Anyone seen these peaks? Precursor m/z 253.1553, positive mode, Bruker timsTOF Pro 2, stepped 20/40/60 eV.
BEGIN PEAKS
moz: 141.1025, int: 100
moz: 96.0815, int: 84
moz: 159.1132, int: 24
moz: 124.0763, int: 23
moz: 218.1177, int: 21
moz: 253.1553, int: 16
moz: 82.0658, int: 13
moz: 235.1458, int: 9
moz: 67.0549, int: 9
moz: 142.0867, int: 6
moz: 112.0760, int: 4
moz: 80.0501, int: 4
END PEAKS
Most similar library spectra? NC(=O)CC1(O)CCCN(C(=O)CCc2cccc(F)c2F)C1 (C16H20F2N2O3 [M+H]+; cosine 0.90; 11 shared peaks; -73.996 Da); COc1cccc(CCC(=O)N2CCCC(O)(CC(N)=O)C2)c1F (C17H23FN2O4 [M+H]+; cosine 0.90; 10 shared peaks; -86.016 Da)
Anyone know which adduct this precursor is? [M+H]+
What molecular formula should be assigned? C13H20N2O3
Interpreted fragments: 218.1177 C13H16NO2+, 159.1132 C7H15N2O2+, 141.1025 C7H13N2O+, 124.0763 C7H10NO+, 96.0815 C6H10N+
Rings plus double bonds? 5
Structure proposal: NC(=O)CC1(O)CCCN(C(=O)C2CC=CC2)C1
Compound: 2-[1-(cyclopent-3-ene-1-carbonyl)-3-hydroxypiperidin-3-yl]acetamide
